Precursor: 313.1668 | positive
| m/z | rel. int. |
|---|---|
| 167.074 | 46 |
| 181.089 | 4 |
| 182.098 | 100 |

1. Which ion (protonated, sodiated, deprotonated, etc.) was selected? [M+H]+
2. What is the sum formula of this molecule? C17H20N4O2
3. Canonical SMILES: Cc1cccc(C(NC(=O)C(C)NC(N)=O)c2ccccn2)c1
4. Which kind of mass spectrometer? Bruker timsTOF Pro 2
5. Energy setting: 40 eV
6. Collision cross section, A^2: 173.9
